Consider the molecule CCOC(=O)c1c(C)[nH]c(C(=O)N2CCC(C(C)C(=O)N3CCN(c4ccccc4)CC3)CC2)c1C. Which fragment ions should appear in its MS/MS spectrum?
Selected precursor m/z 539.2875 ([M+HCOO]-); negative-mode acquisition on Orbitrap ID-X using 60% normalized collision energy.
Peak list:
>30%: [161.108 163.087 235.108 331.166 493.282]
5-30%: [92.050 118.066 137.071 138.092 166.087 181.134 209.092 231.149 259.144 275.139 421.261]
